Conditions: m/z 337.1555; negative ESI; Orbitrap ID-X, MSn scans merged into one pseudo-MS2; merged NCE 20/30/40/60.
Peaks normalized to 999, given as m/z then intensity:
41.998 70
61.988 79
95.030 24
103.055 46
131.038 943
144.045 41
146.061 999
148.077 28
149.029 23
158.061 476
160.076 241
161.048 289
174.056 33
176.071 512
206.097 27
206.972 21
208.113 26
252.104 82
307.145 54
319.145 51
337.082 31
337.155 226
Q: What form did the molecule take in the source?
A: [M-H]-
Q: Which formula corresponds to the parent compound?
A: C20H22N2O3
Q: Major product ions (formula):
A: 176.071 C10H10NO2-, 146.061 C9H8NO-, 131.038 C8H5NO-
Q: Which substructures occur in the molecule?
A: amide, benzene ring
Q: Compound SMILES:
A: CNC(=O)c1cccc(CCNC(=O)c2cccc3c2CCOC3)c1
Q: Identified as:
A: N-{2-[3-(methylcarbamoyl)phenyl]ethyl}-3,4-dihydro-1H-2-benzopyran-5-carboxamide
